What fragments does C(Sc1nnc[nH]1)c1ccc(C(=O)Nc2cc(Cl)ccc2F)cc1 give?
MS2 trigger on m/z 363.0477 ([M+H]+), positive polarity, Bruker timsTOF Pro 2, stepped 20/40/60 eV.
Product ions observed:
TALL (> 30 %): 262.0437, 118.0419, 90.0469, 218.0391 [C10H8N3OS+]
MEDIUM (5–30 %): 89.0393, 149.0062, 234.0488 [C13H10ClFN+]
SHORT (≤ 5 %): 121.0113, 363.0479 [C16H13ClFN4OS+], 198.0722 [C13H9FN+], 185.0591, 105.0338 [C7H5O+], 214.0429, 199.0787 [C13H10FN+]
